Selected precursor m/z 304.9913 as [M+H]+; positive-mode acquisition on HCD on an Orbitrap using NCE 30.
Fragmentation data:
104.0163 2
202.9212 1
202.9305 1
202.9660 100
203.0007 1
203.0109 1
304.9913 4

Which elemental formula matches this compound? C11H10Cl2N2O2S. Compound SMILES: COc1c(Cl)cc(C(=O)NC2=NCCS2)cc1Cl.
